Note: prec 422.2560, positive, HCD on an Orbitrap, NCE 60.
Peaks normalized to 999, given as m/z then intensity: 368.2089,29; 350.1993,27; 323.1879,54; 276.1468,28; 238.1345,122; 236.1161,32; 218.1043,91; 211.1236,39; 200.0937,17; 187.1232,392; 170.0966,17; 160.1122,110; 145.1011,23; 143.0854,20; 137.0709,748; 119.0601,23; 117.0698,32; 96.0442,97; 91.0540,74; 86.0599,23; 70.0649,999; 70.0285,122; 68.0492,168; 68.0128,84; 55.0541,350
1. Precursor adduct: [M+H]+
2. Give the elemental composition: C24H31N5O2
3. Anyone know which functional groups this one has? amide, alcohol, aniline nitrogen, benzene ring, piperidine, pyrrolidine, pyrimidine
4. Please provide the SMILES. O=C(NCC1CC1)c1cc(N2CCC(O)C2)nc(N2CCCC(c3ccccc3)C2)n1
